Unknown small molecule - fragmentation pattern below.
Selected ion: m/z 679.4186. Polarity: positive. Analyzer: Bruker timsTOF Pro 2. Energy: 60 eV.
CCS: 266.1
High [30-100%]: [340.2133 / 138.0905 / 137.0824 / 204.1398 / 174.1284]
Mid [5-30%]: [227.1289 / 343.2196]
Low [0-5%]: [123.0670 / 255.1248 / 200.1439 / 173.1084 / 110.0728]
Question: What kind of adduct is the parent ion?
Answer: [2M+H]+
Question: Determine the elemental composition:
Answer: C19H25N5O
Question: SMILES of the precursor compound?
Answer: Cc1nnc2n1CCN(C(C(=O)N1CCCCC1)c1ccccc1)C2
Question: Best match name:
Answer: 2-{3-methyl-5H,6H,7H,8H-[1,2,4]triazolo[4,3-a]pyrazin-7-yl}-2-phenyl-1-(piperidin-1-yl)ethan-1-one
